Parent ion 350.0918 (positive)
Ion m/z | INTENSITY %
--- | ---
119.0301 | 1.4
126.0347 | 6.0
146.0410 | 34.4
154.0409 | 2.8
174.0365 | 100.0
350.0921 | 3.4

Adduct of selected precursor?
[M+H]+
Elemental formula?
C17H11F4N3O
Peak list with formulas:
174.0365 C10H5FNO+
Moieties:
amide, benzene ring, pyridine, trifluoromethyl, aryl fluoride
Identify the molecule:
6-fluoro-N-(pyridin-2-yl)-N-(2,2,2-trifluoroethyl)quinoline-8-carboxamide
Annotation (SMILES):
O=C(c1cc(F)cc2cccnc12)N(CC(F)(F)F)c1ccccn1
MS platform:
Bruker timsTOF Pro 2
Which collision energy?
stepped 20/40/60 eV
CCS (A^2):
168.4
